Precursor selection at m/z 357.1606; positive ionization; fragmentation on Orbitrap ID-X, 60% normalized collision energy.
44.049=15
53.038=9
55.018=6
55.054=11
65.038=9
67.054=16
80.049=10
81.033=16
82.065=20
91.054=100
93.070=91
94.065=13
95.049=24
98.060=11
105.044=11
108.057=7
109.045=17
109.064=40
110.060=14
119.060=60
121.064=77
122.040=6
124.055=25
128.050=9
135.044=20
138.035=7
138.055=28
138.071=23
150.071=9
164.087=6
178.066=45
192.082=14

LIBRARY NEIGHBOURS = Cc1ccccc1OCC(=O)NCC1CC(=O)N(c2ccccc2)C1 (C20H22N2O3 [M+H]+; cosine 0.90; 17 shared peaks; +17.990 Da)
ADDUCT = [M+H]+
NEUTRAL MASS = 356.1536
FORMULA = C20H21FN2O3
SMILES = Cc1ccc(OCC(=O)NCC2CC(=O)N(c3ccc(F)cc3)C2)cc1
